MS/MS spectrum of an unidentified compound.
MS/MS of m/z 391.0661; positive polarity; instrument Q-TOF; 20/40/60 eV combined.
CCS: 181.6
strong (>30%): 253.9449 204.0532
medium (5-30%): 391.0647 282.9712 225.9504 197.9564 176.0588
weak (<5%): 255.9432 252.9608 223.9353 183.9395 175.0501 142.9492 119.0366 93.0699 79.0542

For [M+H]+ the neutral molecule weighs 391.0661 - 1.0073 = 390.0588.
Elemental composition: C18H19BrN2O3, +2.4 ppm, RDBE 10.
Key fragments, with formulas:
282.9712 C10H8BrN2O3+, loss of C8H12
253.9449 C9H5BrNO3+, loss of C9H15N
225.9504 C8H5BrNO2+, loss of C10H15NO
204.0532 C10H8N2O3+, loss of C8H12Br
197.9564 C7H5BrNO+, loss of C11H15NO2
Result: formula C18H19BrN2O3, SMILES O=C1COc2cc(C(=O)N3CC(C4CC4)C3C3CC3)c(Br)cc2N1
